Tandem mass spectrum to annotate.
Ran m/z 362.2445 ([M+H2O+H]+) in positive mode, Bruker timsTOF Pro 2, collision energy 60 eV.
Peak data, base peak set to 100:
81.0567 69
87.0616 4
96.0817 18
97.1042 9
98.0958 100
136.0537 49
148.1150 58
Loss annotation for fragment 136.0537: C12H24N3O
What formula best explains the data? C20H29N3O2
What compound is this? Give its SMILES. CC(C)(C)c1ccc(CCNC(=O)NC2CC3(CCNC3=O)C2)cc1
Exam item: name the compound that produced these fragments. 1-[2-(4-tert-butylphenyl)ethyl]-3-{5-oxo-6-azaspiro[3.4]octan-2-yl}urea
